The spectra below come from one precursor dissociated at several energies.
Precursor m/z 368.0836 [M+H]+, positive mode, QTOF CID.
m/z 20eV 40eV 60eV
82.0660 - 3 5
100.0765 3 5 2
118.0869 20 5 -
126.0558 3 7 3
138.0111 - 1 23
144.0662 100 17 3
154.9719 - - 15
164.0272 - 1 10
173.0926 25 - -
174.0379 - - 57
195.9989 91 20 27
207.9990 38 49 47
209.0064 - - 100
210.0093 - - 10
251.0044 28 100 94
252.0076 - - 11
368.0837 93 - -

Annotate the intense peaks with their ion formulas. 251.0044 C11H8ClN2OS+; 207.9990 C10H7ClNS+; 195.9989 C9H7ClNS+; 174.0379 C10H8NS+; 173.0926 C7H13N2O3+; 164.0272 C7H6N3S+; 144.0662 C6H10NO3+; 118.0869 C5H12NO2+
Assigned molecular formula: C16H18ClN3O3S
Tentative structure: O=C(NCc1cnc(-c2ccc(Cl)cc2)s1)N1CC(O)CC1CO
Name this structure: (2S,4S)-N-{[2-(4-chlorophenyl)-1,3-thiazol-5-yl]methyl}-4-hydroxy-2-(hydroxymethyl)pyrrolidine-1-carboxamide
